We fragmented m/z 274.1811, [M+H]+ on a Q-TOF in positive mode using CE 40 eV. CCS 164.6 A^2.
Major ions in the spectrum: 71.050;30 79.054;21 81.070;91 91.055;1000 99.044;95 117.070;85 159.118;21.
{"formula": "C17H23NO2", "groups": "amide; benzene ring", "name": "N-[(1-phenylcyclopentyl)methyl]oxolane-3-carboxamide", "smiles": "O=C(NCC1(c2ccccc2)CCCC1)C1CCOC1"}
